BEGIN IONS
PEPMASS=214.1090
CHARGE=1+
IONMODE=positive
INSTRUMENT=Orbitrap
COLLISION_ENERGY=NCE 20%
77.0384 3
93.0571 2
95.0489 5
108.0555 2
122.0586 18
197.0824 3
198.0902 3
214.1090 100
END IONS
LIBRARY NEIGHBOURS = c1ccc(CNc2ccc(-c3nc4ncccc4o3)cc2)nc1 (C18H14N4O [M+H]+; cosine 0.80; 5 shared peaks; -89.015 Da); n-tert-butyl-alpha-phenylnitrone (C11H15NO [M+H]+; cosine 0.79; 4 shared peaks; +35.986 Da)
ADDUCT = [M+H]+
NEUTRAL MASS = 213.1014
CANDIDATE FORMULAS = C11H11N5 (+1.3 ppm), C7H16FNO5 (+2.2 ppm), C8H12FN5O (-4.1 ppm)
FORMULA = C11H11N5
FRAGMENTS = 197.0824 C11H9N4+, 122.0586 C5H6N4+
DIAGNOSTIC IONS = 77.0384 = phenyl
CLASS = Aminopyridines and derivatives
GROUPS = benzene ring; pyridine
NAME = phenazopyridine
SMILES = Nc1ccc(N=Nc2ccccc2)c(N)n1
